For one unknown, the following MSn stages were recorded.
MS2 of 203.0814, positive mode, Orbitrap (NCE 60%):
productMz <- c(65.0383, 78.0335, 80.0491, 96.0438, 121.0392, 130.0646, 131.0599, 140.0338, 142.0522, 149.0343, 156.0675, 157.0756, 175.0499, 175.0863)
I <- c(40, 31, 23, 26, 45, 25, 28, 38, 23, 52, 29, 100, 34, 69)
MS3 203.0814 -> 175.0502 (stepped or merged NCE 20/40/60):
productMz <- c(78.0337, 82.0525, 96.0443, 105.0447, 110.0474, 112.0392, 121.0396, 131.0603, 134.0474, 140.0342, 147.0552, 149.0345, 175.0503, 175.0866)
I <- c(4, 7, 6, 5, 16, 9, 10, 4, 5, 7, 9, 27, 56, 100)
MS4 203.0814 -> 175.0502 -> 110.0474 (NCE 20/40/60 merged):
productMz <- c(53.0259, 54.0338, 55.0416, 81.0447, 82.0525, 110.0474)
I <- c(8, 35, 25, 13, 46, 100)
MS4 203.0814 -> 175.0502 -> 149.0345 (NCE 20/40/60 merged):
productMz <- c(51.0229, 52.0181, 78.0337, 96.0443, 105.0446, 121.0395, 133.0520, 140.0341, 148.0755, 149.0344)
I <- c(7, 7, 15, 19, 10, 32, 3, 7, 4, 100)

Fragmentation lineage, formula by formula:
C11H11N2O2+ -(C2H4)-> C9H7N2O2+ -(C2H2)-> C7H5N2O2+
Q: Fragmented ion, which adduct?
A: [M+H]+
Q: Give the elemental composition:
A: C11H10N2O2
Q: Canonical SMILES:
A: C1(c2cn3cc(C(=O)O)ccc3n2)CC1
